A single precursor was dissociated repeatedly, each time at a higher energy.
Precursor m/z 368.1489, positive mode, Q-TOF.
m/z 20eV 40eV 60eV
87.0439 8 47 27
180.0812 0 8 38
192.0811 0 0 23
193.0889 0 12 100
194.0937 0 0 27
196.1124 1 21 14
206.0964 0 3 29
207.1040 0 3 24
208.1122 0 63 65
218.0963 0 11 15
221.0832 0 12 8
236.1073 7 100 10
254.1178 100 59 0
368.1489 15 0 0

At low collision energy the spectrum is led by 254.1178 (C16H16NO2+); at high energy, 193.0889 (C14H11N+) takes over.
Adduct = [M+H]+
Fragments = 254.1178 C16H16NO2+; 236.1073 C16H14NO+; 218.0963 C16H12N+; 208.1122 C15H14N+; 206.0964 C15H12N+; 196.1124 C14H14N+; 193.0889 C14H11N+; 192.0811 C14H10N+
Formula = C21H21NO5
Smiles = O=C(OCC(=O)N1c2ccccc2CCc2ccccc21)C1COCCO1
